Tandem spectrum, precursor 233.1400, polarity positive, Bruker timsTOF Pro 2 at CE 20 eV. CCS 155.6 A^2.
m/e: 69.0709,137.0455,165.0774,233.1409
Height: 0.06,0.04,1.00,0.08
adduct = [M+H-H2O]+
neutral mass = 250.1430
candidate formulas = C12H18N4O2 (+1.2 ppm), C12H26OS2 (+3.1 ppm), C7H19ClN8 (+4.7 ppm), C10H23N2O3P (-5.4 ppm), C11H22O6 (+6.6 ppm); 7 CHNOPSFCl formulas within 10 ppm
formula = C12H18N4O2
precursor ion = C12H17N4O+
groups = alcohol, pyrazole, pyrimidine
smiles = CCn1ncc2c(=O)n(CCC(C)(C)O)cnc21
